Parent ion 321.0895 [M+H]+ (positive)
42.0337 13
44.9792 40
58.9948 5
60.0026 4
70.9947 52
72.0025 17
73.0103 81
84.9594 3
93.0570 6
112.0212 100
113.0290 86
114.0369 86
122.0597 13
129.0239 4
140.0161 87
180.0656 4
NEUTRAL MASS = 320.0831
FORMULA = C15H16N2O4S
FRAGMENTS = 140.0161 C6H6NOS+, 114.0369 C5H8NS+, 112.0212 C5H6NS+
SMILES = Cc1nc(C)c(C(=O)Nc2ccc(OCC(=O)O)cc2C)s1
INSTRUMENT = Orbitrap ID-X
COLLISION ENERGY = NCE 60%
